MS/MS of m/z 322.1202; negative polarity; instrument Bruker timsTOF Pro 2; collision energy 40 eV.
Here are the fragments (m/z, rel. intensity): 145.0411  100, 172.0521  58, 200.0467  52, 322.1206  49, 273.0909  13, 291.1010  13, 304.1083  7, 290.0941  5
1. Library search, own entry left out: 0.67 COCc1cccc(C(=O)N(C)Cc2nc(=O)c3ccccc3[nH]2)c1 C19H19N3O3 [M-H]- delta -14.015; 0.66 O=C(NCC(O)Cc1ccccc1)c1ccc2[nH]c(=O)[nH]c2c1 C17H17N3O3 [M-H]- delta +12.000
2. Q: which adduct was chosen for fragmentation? [M-H]-
3. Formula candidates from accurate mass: C18H17N3O3 (+1.5 ppm), C13H18ClN7O (+4.1 ppm), C9H22N7O2PS (-5.7 ppm); 43 CHNOPSFCl formulas within 10 ppm
4. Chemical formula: C18H17N3O3
5. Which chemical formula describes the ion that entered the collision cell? C18H16N3O3-
6. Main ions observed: 291.1010 C17H13N3O2-, 273.0909 C17H11N3O-, 200.0467 C10H6N3O2-, 172.0521 C9H6N3O-, 145.0411 C8H5N2O-
7. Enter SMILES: COCc1cccc(C(=O)NCc2nc3ccccc3c(=O)[nH]2)c1
